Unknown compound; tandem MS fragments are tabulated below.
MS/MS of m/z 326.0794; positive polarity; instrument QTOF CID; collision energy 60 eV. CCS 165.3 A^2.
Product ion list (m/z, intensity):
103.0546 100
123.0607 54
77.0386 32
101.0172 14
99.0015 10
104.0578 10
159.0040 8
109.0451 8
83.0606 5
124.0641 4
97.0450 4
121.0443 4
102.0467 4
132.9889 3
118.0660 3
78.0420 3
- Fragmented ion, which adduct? [M+H]+
- Composition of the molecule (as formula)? C14H16FN3OS2
- Which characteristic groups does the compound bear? amide, thioether, benzene ring, aryl fluoride
- Deduced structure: Cc1nnc(SC(C)C(=O)NCCc2ccc(F)cc2)s1
- Which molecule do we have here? N-[2-(4-fluorophenyl)ethyl]-2-[(5-methyl-1,3,4-thiadiazol-2-yl)sulfanyl]propanamide
